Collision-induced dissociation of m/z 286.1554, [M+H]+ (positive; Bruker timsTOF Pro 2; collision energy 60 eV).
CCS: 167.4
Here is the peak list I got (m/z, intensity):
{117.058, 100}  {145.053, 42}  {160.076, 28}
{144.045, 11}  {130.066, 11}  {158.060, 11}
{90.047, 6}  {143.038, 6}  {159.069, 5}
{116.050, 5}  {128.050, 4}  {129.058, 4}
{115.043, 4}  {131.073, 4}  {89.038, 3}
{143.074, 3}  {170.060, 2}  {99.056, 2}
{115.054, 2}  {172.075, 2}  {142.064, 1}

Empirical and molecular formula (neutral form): C16H19N3O2
Any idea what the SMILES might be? C1CN(C(=O)c2c(OC)cnc3ccccc23)CCC1N
